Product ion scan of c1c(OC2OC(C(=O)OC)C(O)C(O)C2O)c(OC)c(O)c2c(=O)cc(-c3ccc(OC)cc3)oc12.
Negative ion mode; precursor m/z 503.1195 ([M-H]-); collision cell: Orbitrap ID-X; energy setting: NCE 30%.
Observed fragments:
• m=313.072;h=100.0 C17H13O6-
• m=297.040;h=31.4 C16H9O6-
• m=298.048;h=15.2 C16H10O6-
• m=488.098;h=3.3
• m=297.075;h=2.1 C17H13O5-
• m=254.058;h=2.1 C15H10O4-
• m=327.086;h=2.0 C18H15O6-
• m=311.057;h=2.0 C17H11O6-
